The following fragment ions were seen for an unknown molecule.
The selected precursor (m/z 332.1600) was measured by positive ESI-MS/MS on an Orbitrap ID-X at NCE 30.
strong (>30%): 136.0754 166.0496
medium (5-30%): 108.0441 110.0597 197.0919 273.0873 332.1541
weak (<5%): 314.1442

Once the [M+H]+ adduct is accounted for, M = 332.1600 - 1.0073 = 331.1527 Da.
Candidates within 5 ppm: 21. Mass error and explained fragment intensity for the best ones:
C12H22ClN7O2 +1.1 ppm, 96%
C17H21N3O4 -1.5 ppm, 99%
C10H21N9O2S -3.5 ppm, 99%
C14H22FN3O5 -4.9 ppm, 99%
Coverage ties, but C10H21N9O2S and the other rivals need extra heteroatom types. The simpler C17H21N3O4 is right (-1.5 ppm; RDBE 9).
Main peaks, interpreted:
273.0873 C14H13N2O4+, loss of C3H9N
197.0919 C9H13N2O3+, loss of C8H9NO
166.0496 C8H8NO3+, loss of C9H14N2O
136.0754 C8H10NO+, loss of C9H12N2O3
110.0597 C6H8NO+, loss of C11H14N2O3
108.0441 C6H6NO+, loss of C11H16N2O3
Suggested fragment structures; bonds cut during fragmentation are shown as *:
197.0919 *N(C)C(=O)c1ccc(OC)nc1OC
166.0496 *C(=O)c1ccc(OC)nc1OC
136.0754 *Cc1cccnc1OCC
In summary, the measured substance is CCOc1ncccc1CN(C)C(=O)c1ccc(OC)nc1OC, of composition C17H21N3O4.
